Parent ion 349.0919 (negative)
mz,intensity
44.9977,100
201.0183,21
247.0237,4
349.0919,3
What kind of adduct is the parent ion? [M+HCOO]-. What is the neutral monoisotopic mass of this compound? 304.0947. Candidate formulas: C17H17FO2S (+1.2 ppm), C9H13FN6O5 (+1.8 ppm), C16H16O6 (-3.3 ppm), C9H21O9P (+4.5 ppm); 27 CHNOPSFCl formulas within 5 ppm. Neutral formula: C16H16O6. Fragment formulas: 201.0183 C11H5O4-. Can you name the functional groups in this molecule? alcohol, benzene ring, furan. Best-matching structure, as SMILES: CC(C)(O)C(O)COc1c2ccoc2cc2oc(=O)ccc12. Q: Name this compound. Oxypeucedanin. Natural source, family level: Apiaceae. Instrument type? Orbitrap ID-X. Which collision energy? NCE 15%.
